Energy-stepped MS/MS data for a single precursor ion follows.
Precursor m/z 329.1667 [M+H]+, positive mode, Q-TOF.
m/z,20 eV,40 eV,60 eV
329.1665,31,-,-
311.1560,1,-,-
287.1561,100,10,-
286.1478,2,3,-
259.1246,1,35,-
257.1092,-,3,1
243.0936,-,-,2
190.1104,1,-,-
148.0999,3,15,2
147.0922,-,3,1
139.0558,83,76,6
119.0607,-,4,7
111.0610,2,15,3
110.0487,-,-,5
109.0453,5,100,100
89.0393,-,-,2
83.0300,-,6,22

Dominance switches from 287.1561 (C17H20FN2O+) to 109.0453 (C7H6F+) across the collision energy range.
1. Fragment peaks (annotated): 287.1561 C17H20FN2O+, 259.1246 C15H16FN2O+, 148.0999 C9H12N2+, 139.0558 C8H8FO+, 111.0610 C7H8F+, 109.0453 C7H6F+, 83.0300 C5H4F+
2. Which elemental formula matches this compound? C19H21FN2O2
3. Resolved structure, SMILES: COc1ccc(F)cc1CN1CCCN(C(C)=O)c2ccccc21
